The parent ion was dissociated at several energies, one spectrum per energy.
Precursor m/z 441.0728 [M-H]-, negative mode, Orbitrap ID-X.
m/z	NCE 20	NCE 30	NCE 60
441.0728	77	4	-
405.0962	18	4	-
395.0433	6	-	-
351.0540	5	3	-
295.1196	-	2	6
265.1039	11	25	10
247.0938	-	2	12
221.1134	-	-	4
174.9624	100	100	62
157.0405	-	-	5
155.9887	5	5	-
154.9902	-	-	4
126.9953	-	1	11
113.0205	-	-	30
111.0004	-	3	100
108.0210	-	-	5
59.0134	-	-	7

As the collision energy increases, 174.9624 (C6H4ClO2S-) gives way to 111.0004 (C6H4Cl-) as the dominant ion.
1. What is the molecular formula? C21H21ClF2O4S
2. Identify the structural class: Lipids and lipid-like molecules > Fatty Acyls > Fatty acids and conjugates
3. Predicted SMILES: O=C(O)CCC1CCC(c2cc(F)ccc2F)(S(=O)(=O)c2ccc(Cl)cc2)CC1
